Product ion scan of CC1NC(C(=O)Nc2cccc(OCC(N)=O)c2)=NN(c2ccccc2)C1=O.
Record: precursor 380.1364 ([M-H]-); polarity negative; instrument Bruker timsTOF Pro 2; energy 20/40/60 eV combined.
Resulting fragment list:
- LARGE (over 30%): 92.0511	188.0828	380.1368
- MEDIUM (5 to 30%): 67.0308	95.0255	117.0459
- SMALL (up to 5%): 146.0614	337.1314
